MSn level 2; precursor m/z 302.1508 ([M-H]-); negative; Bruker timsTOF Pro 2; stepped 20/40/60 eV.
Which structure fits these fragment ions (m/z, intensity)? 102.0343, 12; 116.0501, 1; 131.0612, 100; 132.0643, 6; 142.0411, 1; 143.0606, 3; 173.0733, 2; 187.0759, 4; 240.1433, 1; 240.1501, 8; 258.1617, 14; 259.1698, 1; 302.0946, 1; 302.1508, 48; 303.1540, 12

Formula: C16H21N3O3
Smiles: Cn1nc(C(=O)N(CC(=O)O)CC(C)(C)C)c2ccccc21
